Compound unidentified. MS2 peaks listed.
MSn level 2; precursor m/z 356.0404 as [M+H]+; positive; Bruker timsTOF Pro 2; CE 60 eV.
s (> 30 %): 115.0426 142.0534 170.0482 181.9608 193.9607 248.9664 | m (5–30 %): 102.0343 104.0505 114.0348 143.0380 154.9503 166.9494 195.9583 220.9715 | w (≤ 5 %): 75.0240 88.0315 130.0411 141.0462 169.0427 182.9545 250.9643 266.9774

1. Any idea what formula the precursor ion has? C17H15BrN3O+
2. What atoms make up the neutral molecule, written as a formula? C17H14BrN3O
3. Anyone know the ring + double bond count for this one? 12
4. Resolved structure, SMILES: CN(C(=O)c1cn(-c2ccc(Br)cc2)cn1)c1ccccc1
5. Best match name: 1-(4-bromophenyl)-N-methyl-N-phenyl-1H-imidazole-4-carboxamide
